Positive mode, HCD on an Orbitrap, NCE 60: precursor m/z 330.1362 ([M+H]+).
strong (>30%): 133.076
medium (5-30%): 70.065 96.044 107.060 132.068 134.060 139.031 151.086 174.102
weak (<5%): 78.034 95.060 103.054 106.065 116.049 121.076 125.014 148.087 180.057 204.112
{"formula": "C18H20ClN3O", "smiles": "CN(C(=O)CCc1cccc(Cl)c1)C1CN(c2ccccn2)C1"}
